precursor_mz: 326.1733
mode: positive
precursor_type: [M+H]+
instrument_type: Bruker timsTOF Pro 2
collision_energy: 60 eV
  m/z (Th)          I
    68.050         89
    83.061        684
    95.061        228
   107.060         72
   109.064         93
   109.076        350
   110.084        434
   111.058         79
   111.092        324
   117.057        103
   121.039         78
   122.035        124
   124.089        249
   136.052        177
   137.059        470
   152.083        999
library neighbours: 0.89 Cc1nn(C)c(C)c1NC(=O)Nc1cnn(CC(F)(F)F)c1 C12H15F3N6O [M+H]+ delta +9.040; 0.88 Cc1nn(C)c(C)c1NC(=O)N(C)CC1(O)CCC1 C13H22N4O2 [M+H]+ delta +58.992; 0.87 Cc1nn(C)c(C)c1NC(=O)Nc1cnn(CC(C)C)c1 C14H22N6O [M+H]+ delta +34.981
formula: C16H19N7O
fragments: 152.083 C7H10N3O+, 136.052 C6H6N3O+, 124.089 C6H10N3+, 121.039 C6H5N2O+, 111.092 C6H11N2+, 110.084 C6H10N2+, 109.076 C6H9N2+, 95.061 C5H7N2+
groups: amide, benzene ring, pyrazole
smiles: Cc1ccccc1-c1nnn(CC(=O)Nc2c(C)nn(C)c2C)n1
name: 2-[5-(2-methylphenyl)-2H-1,2,3,4-tetrazol-2-yl]-N-(1,3,5-trimethyl-1H-pyrazol-4-yl)acetamide
